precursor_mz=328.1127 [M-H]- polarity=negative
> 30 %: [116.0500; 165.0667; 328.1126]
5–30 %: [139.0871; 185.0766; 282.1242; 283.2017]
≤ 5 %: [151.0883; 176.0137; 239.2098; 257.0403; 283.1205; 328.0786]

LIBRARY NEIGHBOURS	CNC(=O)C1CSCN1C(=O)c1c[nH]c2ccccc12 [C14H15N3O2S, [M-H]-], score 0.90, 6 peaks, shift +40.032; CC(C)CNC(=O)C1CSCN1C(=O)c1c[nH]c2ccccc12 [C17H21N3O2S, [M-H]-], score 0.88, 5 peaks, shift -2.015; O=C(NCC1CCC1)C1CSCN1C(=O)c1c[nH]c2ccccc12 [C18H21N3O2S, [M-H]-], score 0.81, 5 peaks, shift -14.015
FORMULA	C17H19N3O2S
FRAGMENTS	282.1242 C16H16N3O2-, 185.0766 C8H13N2OS-, 165.0667 C8H9N2O2-, 139.0871 C7H11N2O-, 116.0500 C8H6N-
SMILES	O=C(NCC1CC1)C1CSCN1C(=O)c1c[nH]c2ccccc12
INSTRUMENT	Bruker timsTOF Pro 2
COLLISION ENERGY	20 eV
CCS	184.1
